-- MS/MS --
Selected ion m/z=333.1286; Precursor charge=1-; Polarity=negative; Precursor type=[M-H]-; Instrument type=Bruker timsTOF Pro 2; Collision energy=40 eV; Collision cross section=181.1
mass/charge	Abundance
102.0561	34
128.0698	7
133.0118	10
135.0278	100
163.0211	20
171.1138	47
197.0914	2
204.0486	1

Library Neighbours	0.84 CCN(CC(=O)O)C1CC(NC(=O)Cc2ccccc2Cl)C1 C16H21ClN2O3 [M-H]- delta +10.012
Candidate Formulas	C7H18ClF3N10 (+0.7 ppm), C17H22N2O3S (+2.3 ppm), C16H25Cl2FN2 (-6.0 ppm), C16H21F3O4 (-9.9 ppm); 64 CHNOPSFCl formulas within 10 ppm
Formula	C17H22N2O3S
Fragments	171.1138 C8H15N2O2-; 163.0211 C9H7OS-; 135.0278 C8H7S-; 133.0118 C8H5S-; 102.0561 C4H8NO2-
Rdbe	8
Smiles	CCN(CC(=O)O)C1CC(NC(=O)C2CSc3ccccc32)C1
